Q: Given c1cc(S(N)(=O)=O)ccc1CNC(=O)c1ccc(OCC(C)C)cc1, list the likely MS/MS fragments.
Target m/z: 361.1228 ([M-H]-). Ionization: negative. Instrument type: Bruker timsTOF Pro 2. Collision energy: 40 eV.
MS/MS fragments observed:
- >30%: 92.0272	120.0207	135.0318	136.0401	156.0124	211.0187	361.1246
- 5-30%: 79.9820	93.0346	119.0601	168.0125	183.0228	192.1029	225.0794	304.0528
- <5%: 77.9656	78.9732	147.0302	240.0904	281.1418
